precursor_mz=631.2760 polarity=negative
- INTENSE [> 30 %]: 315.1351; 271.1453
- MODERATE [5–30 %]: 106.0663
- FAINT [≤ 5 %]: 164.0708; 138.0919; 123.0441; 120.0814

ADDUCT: [2M-H]-
FORMULA: C17H20N2O4
FRAGMENTS: 315.1351 C17H19N2O4-; 271.1453 C16H19N2O2-; 164.0708 C9H10NO2-; 138.0919 C8H12NO-; 106.0663 C7H8N-
GROUPS: carboxylic acid; amide; benzene ring
SMILES: Cc1noc(C)c1C(C)CC(=O)Nc1ccccc1CC(=O)O
INSTRUMENT: Bruker timsTOF Pro 2
COLLISION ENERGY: 20/40/60 eV combined
CCS: 245.9
